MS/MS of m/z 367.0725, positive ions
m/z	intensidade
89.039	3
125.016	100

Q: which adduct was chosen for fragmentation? [M+H]+
Candidate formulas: C16H16Cl2N4O2 (+0.5 ppm), C11H24ClO7PS (-4.5 ppm), C14H15Cl2F3N4 (+7.2 ppm), C10H14F4N2O8 (-9.3 ppm); 162 CHNOPSFCl formulas within 10 ppm
Q: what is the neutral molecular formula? C16H16Cl2N4O2
Which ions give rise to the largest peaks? 125.016 C7H6Cl+
Any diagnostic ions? 125.016 = chlorobenzyl
Best-matching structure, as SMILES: O=C(Cn1cc(Cl)cn1)N1CCN(Cc2ccc(Cl)cc2)C(=O)C1
Instrument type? Bruker timsTOF Pro 2
Which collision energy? 40 eV
CCS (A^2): 175.3
